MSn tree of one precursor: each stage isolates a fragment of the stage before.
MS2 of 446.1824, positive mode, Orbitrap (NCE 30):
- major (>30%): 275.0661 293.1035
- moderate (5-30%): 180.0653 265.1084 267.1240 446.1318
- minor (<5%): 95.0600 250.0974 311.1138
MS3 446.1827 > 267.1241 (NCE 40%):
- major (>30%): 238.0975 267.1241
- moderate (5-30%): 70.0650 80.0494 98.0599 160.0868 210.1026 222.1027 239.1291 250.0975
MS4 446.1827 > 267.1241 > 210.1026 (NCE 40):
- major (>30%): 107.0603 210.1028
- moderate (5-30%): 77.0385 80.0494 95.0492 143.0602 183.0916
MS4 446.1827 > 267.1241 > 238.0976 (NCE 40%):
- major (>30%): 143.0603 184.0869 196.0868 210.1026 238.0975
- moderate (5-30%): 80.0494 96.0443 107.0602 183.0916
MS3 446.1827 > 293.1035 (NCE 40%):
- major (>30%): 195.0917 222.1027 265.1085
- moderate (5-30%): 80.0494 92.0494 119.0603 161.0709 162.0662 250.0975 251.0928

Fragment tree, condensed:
C24H24N5O4+ -(C9H9NO3)-> C15H15N4O+ -(C2H3NO)-> C13H12N3+
C24H24N5O4+ -(C9H9NO3)-> C15H15N4O+ -(CH3N)-> C14H12N3O+
C24H24N5O4+ -(C8H11NO2)-> C16H13N4O2+
ADDUCT	[M+H]+
FORMULA	C24H23N5O4
SMILES	COc1cc(NC(=O)N2CCc3c(nc4cc(-c5ccccc5)[nH]n4c3=O)C2)cc(OC)c1
